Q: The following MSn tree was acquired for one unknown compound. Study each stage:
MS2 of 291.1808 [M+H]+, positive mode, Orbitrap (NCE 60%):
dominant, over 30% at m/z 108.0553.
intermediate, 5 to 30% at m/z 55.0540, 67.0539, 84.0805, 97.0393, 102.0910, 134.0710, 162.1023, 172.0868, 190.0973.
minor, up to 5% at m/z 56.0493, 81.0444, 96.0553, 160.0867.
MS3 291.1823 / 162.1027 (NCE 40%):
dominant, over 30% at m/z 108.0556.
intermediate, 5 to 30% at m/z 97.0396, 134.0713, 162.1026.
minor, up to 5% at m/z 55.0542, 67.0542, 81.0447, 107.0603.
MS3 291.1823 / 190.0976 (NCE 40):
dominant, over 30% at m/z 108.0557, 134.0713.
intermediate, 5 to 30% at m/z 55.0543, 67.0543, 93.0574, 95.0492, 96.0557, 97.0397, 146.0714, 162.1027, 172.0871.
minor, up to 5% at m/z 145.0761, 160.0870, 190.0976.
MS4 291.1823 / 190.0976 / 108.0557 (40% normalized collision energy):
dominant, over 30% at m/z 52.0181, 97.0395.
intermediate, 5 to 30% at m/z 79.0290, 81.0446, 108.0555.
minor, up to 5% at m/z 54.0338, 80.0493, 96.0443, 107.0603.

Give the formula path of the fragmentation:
C15H23N4O2+, minus C6H11NO2 gives C9H12N3+
C15H23N4O2+, minus C5H11NO gives C10H12N3O+, minus C5H6O gives C5H6N3+
Formula: C15H22N4O2
Smiles: O=C(C1CCN(c2cnccn2)CC1)N1CCCC1CO
